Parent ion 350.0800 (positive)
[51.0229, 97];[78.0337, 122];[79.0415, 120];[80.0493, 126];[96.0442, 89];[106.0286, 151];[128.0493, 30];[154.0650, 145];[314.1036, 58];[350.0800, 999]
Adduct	[M+H]+
Formula	C18H12ClN5O
Smiles	O=C(Nc1cc2nn(-c3ccccc3)nc2cc1Cl)c1cccnc1
Instrument	Orbitrap ID-X, MSn scans merged into one pseudo-MS2
Collision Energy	merged NCE 20/40/60
